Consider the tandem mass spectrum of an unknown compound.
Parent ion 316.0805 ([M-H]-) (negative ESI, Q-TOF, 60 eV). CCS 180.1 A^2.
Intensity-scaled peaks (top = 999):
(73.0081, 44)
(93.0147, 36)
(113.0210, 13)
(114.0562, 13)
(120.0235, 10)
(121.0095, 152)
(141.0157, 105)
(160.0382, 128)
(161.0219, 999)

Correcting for [M-H]-, the parent compound comes out at 316.0805 + 1.0073 = 317.0878 Da.
Even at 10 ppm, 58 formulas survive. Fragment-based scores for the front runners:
C14H14F3NO4 +0.9 ppm, 100%
C9H12FN7O5 -1.9 ppm, 100%
C10H13F2N7OS +2.3 ppm, 100%
C15H10F3N5 -3.3 ppm, 99%
C14H17F2NO3S -6.1 ppm, 100%
Although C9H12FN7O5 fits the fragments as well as C14H14F3NO4 does, the formula is C14H14F3NO4 (+0.9 ppm, RDBE 7).
Taking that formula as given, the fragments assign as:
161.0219 C7H4F3O-, loss of C7H9NO3
141.0157 C7H3F2O-, loss of C7H10FNO3
121.0095 C7H2FO-, loss of C7H11F2NO3
73.0081 C6H-, loss of C8H12F3NO4
This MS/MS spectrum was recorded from O=C(O)C1CCN(C(=O)COc2cccc(C(F)(F)F)c2)C1, which has the formula C14H14F3NO4.
